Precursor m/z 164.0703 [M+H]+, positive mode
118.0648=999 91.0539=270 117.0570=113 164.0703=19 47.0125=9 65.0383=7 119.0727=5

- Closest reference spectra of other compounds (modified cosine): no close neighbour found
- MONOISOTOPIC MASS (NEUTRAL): 163.0633
- Best-fit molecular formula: C9H9NO2
- Which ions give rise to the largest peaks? 118.0648 C8H8N+, 117.0570 C8H7N+, 91.0539 C7H7+
- RDBE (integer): 6
- Can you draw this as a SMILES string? c12cnccc1CC(C(=O)O)C2
- MS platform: Orbitrap ID-X
- Which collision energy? NCE 60%
